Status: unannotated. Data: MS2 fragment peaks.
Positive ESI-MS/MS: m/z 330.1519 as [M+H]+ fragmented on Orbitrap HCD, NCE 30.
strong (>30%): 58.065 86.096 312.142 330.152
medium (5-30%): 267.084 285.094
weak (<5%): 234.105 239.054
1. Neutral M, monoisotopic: 329.1449
2. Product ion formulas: 312.142 C19H22NOS+; 285.094 C17H17O2S+; 267.084 C17H15OS+; 239.054 C15H11OS+; 86.096 C5H12N+; 58.065 C3H8N+
3. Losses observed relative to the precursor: H2O (water) to 312.142, C2H7N (dimethylamine or ethylamine) to 285.094
4. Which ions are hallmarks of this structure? 58.065 = dimethyliminium
5. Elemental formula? C19H23NO2S
6. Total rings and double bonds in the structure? 9
7. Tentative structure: CN(C)CCCOc1ccc2c(c1)Sc1ccccc1CC2O
